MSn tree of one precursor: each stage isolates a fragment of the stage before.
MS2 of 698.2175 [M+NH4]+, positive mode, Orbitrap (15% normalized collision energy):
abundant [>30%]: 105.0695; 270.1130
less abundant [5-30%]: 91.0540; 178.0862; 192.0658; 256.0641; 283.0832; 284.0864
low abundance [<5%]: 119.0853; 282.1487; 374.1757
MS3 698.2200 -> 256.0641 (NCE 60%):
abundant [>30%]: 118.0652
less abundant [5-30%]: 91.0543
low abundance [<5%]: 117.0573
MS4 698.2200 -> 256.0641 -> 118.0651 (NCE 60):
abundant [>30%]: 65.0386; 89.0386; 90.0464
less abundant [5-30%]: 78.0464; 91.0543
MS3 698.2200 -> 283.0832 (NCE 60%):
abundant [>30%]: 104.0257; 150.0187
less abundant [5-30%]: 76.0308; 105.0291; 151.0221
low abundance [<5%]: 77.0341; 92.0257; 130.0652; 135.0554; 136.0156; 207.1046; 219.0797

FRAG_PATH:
C34H40N3O9S2+ -(C23H26N2O5S)-> C11H14NO4S+ -(C3H6O4S)-> C8H8N+
{"formula": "C34H36N2O9S2", "smiles": "COC(=O)c1cc(N(Cc2ccc(N(CC(=O)OC)S(C)(=O)=O)cc2)S(=O)(=O)Cc2ccccc2)ccc1OCc1ccc(C)cc1", "name": "PTP1B-IN-2"}
